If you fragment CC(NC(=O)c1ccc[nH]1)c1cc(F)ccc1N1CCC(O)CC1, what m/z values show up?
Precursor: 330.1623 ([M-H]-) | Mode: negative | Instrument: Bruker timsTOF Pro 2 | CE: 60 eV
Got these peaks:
66.0355 (100), 91.0301 (25), 92.0510 (5), 95.0309 (26), 109.0413 (49), 110.0416 (34), 134.0399 (4), 135.0391 (6), 135.0563 (26), 149.0497 (7), 160.0538 (15), 208.0513 (7), 208.0946 (5), 209.0715 (6), 212.0632 (33), 218.0737 (5), 221.0727 (5), 222.0675 (4)
